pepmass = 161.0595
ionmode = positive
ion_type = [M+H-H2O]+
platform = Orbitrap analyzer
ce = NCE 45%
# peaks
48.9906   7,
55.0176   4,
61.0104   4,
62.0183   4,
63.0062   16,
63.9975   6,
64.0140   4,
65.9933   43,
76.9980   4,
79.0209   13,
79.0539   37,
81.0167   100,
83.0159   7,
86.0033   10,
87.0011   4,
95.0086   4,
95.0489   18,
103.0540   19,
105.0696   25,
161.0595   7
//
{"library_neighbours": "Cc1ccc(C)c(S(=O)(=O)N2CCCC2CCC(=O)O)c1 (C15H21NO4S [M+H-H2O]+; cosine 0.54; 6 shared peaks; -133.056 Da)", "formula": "C10H10O3", "smiles": "Cc1cc2c(c(C(=O)O)c1)OCC2"}
